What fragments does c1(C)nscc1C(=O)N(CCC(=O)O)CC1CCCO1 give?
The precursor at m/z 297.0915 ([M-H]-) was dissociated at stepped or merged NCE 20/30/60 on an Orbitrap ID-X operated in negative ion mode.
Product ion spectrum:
M/Z	INTENSITY	ion
56.9799	28
71.9908	4
98.0065	82	C4H4NS-
184.0435	2
225.0699	100	C10H13N2O2S-
297.0910	21	C13H17N2O4S-
